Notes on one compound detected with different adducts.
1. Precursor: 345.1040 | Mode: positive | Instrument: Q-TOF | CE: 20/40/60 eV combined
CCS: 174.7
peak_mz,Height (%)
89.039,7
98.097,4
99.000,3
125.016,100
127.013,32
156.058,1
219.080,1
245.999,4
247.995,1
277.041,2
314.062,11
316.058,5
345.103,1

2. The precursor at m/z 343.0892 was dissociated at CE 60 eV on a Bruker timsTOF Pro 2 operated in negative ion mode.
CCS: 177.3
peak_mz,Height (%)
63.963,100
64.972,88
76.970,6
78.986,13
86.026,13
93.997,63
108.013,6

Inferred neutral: 344.0967 from 345.1040 as [M+H]+, 344.0965 from 343.0892 as [M-H]-
Formula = C15H21ClN2O3S
Fragments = from the [M+H]+ precursor, 314.062 C14H17ClNO3S+, 245.999 C9H9ClNO3S+, 125.016 C7H6Cl+, 98.097 C6H12N+, 89.039 C7H5+
Smiles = CNS(=O)(=O)CC(=O)N(Cc1ccccc1Cl)C1CCCC1
